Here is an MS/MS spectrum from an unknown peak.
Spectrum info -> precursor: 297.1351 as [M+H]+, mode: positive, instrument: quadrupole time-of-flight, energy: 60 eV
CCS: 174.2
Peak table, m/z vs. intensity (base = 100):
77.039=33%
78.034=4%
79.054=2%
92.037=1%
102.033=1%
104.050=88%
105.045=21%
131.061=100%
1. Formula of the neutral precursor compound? C16H16N4O2
2. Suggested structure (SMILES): O=C(NCc1ccc2cc[nH]c2n1)c1onc2c1CCCC2
3. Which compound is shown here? N-({1H-pyrrolo[2,3-b]pyridin-6-yl}methyl)-4,5,6,7-tetrahydro-2,1-benzoxazole-3-carboxamide
